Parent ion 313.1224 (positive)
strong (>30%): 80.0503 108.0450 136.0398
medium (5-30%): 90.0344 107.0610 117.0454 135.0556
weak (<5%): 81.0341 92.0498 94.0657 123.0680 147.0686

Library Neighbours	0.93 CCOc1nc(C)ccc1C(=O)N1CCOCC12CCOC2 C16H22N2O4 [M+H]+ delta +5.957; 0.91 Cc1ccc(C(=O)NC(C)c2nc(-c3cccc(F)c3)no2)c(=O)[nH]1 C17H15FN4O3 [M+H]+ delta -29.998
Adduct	[M+H]+
Neutral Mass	312.1144
Formula	C14H20N2O4S
Fragments	136.0398 C7H6NO2+, 108.0450 C6H6NO+, 80.0503 C5H6N+
Groups	amide; sulfone; pyridine
Smiles	CCOc1nc(C)ccc1C(=O)NC1(C)CCS(=O)(=O)C1
Instrument	Bruker timsTOF Pro 2
Collision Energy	60 eV
Ccs	172.1
